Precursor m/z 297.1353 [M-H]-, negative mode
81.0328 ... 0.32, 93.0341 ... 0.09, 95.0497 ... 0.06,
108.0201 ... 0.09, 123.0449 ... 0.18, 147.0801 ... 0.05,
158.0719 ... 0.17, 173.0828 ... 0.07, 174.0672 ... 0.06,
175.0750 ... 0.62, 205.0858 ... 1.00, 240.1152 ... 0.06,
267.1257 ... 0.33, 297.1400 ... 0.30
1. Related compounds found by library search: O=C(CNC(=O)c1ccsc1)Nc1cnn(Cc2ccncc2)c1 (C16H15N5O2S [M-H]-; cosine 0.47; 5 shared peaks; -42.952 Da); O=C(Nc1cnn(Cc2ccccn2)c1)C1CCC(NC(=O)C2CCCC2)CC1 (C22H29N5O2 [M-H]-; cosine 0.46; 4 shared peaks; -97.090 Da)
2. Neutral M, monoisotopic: 298.1430
3. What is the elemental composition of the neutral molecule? C16H18N4O2
4. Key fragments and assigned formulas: 267.1257 C15H15N4O-; 205.0858 C10H11N3O2-; 175.0750 C9H9N3O-; 123.0449 C7H7O2-; 81.0328 C3H3N3-
5. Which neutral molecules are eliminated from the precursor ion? CH2O (formaldehyde) to 267.1257
6. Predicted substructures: amide, pyridine, pyrazole
7. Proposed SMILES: c1(NC(=O)C2CC23CCOC3)cnn(Cc2ccncc2)c1
8. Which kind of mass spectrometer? Orbitrap ID-X
9. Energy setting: NCE 30
